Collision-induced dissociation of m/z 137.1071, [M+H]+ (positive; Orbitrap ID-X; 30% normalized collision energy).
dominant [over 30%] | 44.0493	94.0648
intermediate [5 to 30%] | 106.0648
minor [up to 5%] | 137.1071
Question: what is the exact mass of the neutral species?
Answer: 136.1000
Question: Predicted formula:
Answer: C8H12N2
Question: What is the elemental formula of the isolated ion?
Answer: C8H13N2+
Question: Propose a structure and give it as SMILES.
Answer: CNCCc1ccccn1
Question: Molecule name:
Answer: betahistine
